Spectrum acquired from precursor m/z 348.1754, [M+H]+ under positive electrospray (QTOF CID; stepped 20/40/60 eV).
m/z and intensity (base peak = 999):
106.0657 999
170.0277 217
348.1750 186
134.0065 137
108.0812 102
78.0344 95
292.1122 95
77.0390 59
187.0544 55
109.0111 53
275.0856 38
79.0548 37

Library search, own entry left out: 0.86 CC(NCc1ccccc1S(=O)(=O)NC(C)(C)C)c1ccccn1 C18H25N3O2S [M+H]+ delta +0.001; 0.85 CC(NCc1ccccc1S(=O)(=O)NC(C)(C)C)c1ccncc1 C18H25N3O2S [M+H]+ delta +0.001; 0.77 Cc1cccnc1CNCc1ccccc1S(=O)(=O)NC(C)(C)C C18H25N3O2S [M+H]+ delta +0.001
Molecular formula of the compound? C18H25N3O2S
Diagnostic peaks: 77.0390 = phenyl
Identify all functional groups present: secondary amine; sulfonamide; benzene ring; pyridine
Structure, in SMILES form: CC(NCc1ccccc1S(=O)(=O)NC(C)(C)C)c1cccnc1
